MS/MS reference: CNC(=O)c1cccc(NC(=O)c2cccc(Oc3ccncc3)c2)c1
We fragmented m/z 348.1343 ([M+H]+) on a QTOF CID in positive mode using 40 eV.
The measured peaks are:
mz: 170.0610, int: 12 "C11H8NO+"
mz: 171.0686, int: 23 "C11H9NO+"
mz: 198.0561, int: 42 "C12H8NO2+"
mz: 220.0758, int: 5
mz: 234.0863, int: 4
mz: 243.0922, int: 4 "C17H11N2+"
mz: 245.0729, int: 3
mz: 246.0860, int: 3
mz: 259.0868, int: 4 "C17H11N2O+"
mz: 261.1037, int: 12 "C17H13N2O+"
mz: 263.0825, int: 4
mz: 271.0874, int: 9 "C18H11N2O+"
mz: 273.0680, int: 5
mz: 274.0746, int: 27
mz: 287.0824, int: 10 "C18H11N2O2+"
mz: 289.0982, int: 39 "C18H13N2O2+"
mz: 291.1140, int: 3 "C18H15N2O2+"
mz: 317.0931, int: 100 "C19H13N2O3+"
mz: 330.1243, int: 5 "C20H16N3O2+"
mz: 348.1358, int: 26 "C20H18N3O3+"
Ion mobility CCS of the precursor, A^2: 182.3
